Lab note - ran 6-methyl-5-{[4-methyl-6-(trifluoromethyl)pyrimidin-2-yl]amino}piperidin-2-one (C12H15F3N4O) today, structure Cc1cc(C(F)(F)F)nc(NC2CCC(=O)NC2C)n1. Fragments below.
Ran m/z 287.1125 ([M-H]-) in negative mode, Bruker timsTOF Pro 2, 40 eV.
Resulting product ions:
106.0416		16
134.0228		5
176.0448		100
216.0765		2
